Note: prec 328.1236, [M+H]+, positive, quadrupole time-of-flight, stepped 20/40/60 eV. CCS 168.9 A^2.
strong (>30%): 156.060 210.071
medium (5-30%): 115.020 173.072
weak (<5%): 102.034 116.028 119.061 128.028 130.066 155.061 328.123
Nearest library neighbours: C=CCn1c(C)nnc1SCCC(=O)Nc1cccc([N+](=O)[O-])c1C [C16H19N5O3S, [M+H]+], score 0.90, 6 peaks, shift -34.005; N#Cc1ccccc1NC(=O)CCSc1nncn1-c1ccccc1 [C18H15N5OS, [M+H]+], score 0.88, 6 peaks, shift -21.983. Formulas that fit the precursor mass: C11H12F3N9 (-1.4 ppm), C16H17N5OS (+2.9 ppm), C18H15F2N3O (-6.1 ppm), C15H16F3N3O2 (-9.6 ppm); 50 CHNOPSFCl formulas within 10 ppm. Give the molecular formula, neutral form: C16H17N5OS. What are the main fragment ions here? 210.071 C9H12N3OS+; 173.072 C10H9N2O+; 156.060 C6H10N3S+; 155.061 C10H7N2+; 116.028 C3H6N3S+. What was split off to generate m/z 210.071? C7H6N2. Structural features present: amide; nitrile; thioether; benzene ring. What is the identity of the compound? N-(2-cyanophenyl)-3-{[5-methyl-4-(prop-2-en-1-yl)-4H-1,2,4-triazol-3-yl]sulfanyl}propanamide. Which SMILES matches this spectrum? C=CCn1c(C)nnc1SCCC(=O)Nc1ccccc1C#N.
